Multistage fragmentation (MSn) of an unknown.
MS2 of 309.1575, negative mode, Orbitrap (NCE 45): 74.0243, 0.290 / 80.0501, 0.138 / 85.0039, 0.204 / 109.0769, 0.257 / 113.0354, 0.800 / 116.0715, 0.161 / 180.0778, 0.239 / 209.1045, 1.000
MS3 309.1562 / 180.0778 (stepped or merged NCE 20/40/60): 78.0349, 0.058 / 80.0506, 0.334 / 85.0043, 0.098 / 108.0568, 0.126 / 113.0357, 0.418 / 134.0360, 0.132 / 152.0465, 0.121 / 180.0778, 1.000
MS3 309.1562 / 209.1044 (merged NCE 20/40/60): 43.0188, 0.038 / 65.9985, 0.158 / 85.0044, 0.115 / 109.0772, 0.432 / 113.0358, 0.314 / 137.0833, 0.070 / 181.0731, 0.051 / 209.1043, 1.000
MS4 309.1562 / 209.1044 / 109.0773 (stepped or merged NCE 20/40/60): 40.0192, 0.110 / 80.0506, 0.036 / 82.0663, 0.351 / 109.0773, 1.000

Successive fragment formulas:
C14H21N4O4-, minus C6H11NO2 gives C8H10N3O2-
C14H21N4O4-, minus C5H8O2 gives C9H13N4O2-
Question: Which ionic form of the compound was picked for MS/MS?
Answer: [M-H]-
Question: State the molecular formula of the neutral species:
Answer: C14H22N4O4
Question: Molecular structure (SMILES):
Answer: CCCOCC(=O)N1CCCC1c1n[nH]nc1C(=O)OCC
